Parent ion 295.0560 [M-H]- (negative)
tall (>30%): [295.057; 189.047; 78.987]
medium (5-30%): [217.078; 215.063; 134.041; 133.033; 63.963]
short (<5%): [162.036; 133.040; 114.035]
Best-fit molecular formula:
C13H13FN2O3S
Which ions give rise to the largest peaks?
217.078 C12H10FN2O-, 215.063 C12H8FN2O-, 189.047 C10H6FN2O-, 134.041 C8H5FN-, 78.987 CH3O2S-, 63.963 O2S-
Please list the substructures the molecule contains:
amide, sulfone, benzene ring, indole, aryl fluoride
SMILES:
CS(=O)(=O)C1CN(C(=O)c2cc3c(F)cccc3[nH]2)C1
Instrument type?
Bruker timsTOF Pro 2
Which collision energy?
stepped 20/40/60 eV
Collision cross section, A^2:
165.3
